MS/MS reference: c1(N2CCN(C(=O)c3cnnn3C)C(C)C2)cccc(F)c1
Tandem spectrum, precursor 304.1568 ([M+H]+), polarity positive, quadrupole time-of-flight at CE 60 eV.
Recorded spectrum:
150.0720, 82.8% (C9H9FN+); 148.0561, 38.7% (C9H7FN+); 136.0562, 100.0% (C8H7FN+); 135.0485, 40.8% (C8H6FN+);
124.0565, 74.1% (C7H7FN+); 122.0406, 80.7% (C7H5FN+); 109.0456, 50.2% (C7H6F+); 95.0297, 81.8% (C6H4F+)
Ion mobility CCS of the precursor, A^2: 174.2
